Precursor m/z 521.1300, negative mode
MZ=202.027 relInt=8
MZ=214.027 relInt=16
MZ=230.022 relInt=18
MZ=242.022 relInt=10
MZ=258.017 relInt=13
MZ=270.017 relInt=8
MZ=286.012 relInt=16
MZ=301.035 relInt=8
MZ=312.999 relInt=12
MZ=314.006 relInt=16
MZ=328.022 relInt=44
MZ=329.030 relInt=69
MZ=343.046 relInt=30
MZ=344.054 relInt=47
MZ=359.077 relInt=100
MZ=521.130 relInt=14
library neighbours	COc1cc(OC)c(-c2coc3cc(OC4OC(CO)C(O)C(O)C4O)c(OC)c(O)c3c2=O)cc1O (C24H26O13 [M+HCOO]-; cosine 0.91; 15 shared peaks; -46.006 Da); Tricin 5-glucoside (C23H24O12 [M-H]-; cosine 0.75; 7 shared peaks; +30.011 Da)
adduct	[M-H]-
formula	C24H26O13
np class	Shikimates and Phenylpropanoids; Isoflavonoids; Isoflavones
smiles	COc1cc(-c2coc3cc(OC4OC(CO)C(O)C(O)C4O)c(OC)c(O)c3c2=O)cc(O)c1OC
name	Iridin
instrument	Orbitrap ID-X, MSn scans merged into one pseudo-MS2
collision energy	stepped or merged NCE 20/30/40/60
